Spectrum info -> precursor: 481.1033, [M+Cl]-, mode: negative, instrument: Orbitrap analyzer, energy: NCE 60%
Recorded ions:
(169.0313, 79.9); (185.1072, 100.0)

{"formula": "C22H26N2O4S2", "smiles": "CCc1ccc(S(=O)(=O)C2CS(=O)(=O)CC2NCCc2c[nH]c3ccccc23)cc1"}
